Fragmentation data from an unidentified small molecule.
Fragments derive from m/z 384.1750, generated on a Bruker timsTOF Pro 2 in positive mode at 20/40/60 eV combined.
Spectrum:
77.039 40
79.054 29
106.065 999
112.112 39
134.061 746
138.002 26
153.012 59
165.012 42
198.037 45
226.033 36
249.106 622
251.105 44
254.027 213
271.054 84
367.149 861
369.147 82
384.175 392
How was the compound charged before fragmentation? [M+H]+. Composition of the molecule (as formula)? C21H25N3O2S. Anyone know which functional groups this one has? amide, thioether, benzene ring, pyridine, long alkyl chain. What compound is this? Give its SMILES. NC(=O)c1ccc(CSc2ncccc2C(=O)N2CCCCCCC2)cc1.
